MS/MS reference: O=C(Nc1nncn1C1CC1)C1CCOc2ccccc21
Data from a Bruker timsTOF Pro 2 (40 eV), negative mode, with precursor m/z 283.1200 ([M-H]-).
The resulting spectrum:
strong (>30%): 83.0370 [C2H3N4-] 133.0664 [C9H9O-]
medium (5-30%): 123.0682 [C5H7N4-] 131.0500 [C9H7O-] 159.0444 [C10H7O2-] 201.0664
weak (<5%): 106.0410 [C5H4N3-] 134.0758
